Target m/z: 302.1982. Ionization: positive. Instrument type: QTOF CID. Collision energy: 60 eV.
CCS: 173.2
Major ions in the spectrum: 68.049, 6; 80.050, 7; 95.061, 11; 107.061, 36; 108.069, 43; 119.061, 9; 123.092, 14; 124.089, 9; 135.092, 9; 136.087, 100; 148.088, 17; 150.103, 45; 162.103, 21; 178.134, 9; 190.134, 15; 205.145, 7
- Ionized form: [M+H]+
- Formula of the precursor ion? C16H24N5O+
- Going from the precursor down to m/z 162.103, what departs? C7H12N2O
- What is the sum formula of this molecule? C16H23N5O
- What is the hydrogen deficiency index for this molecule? 8
- Structural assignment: Cc1cc(N2CCC(NCc3conc3C)CC2)nc(C)n1
